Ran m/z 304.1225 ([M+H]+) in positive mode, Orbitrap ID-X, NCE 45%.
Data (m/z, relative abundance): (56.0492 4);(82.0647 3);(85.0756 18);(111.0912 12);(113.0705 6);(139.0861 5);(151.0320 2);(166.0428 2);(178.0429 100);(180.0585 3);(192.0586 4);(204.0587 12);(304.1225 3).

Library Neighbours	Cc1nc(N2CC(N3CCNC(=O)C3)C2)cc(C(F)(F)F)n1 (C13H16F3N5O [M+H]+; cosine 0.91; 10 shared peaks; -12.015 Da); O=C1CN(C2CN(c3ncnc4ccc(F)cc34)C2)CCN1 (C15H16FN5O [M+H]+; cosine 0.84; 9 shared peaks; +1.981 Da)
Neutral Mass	303.1154
Formula	C14H17N5OS
Fragments	204.0587 C10H10N3S+; 178.0429 C8H8N3S+; 85.0756 C4H9N2+
